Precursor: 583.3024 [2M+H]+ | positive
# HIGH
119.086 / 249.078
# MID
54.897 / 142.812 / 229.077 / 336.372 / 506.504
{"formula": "C16H21NO4", "groups": "carboxylic acid, amide, benzene ring, morpholine", "smiles": "Cc1ccc(CCC(=O)N2CCOCC2C(=O)O)c(C)c1", "instrument": "Bruker timsTOF Pro 2", "collision_energy": "40 eV", "ccs": "228.2"}
